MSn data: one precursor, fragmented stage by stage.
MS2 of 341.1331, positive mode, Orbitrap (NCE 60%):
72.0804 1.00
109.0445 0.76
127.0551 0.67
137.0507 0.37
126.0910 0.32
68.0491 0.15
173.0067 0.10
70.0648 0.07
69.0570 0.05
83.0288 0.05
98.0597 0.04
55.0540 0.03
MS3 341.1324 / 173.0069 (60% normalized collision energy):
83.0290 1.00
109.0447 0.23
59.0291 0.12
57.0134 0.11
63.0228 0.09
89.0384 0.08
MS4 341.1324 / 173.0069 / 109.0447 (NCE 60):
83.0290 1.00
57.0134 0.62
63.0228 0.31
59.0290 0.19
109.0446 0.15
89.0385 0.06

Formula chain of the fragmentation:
C16H22FN2O3S+, minus C9H16N2O gives C7H6FO2S+, minus O2S gives C7H6F+
State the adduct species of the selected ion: [M+H]+. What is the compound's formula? C16H21FN2O3S. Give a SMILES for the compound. C1CCN(C(=O)C2CCN(S(=O)(=O)c3cc(C)cc(F)c3)C2)C1.
